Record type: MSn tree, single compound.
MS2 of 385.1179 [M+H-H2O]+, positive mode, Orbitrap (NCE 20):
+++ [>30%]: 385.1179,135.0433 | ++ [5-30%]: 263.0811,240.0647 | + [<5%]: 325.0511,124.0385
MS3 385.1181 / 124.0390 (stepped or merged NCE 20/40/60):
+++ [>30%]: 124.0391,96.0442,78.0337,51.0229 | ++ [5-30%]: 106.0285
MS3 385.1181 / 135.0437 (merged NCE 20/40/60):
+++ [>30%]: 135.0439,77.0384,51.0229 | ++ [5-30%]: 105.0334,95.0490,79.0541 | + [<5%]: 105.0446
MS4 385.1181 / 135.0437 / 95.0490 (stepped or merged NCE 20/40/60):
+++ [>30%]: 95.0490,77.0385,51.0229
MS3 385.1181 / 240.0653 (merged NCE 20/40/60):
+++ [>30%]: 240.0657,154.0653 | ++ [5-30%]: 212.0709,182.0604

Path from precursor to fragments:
C23H17N2O4+, minus C15H10N2O2 gives C8H7O2+, minus C2O gives C6H7O+
C23H17N2O4+, minus C9H7NO gives C14H10NO3+
Formula: C23H18N2O5
Smiles: O=C(CC1(O)C(=O)N(Cc2ccc3c(c2)OCO3)c2ccccc21)c1ccccn1
Name: 1-(1,3-benzodioxol-5-ylmethyl)-3-hydroxy-3-[2-oxo-2-(2-pyridinyl)ethyl]-1,3-dihydro-2H-indol-2-one
